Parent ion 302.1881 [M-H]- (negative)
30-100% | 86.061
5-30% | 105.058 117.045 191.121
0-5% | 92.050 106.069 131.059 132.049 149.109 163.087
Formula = C17H25N3O2
Fragments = 149.109 C9H13N2-; 131.059 C8H7N2-; 117.045 C7H5N2-; 105.058 C7H7N-; 86.061 C4H8NO-
Rdbe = 7
Smiles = CCN(Cc1cccc(NC(=O)C2CCCCN2)c1)C(C)=O
Name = (2S)-N-{3-[(N-ethylacetamido)methyl]phenyl}piperidine-2-carboxamide
Instrument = Bruker timsTOF Pro 2
Collision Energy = 60 eV
Ccs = 183.7
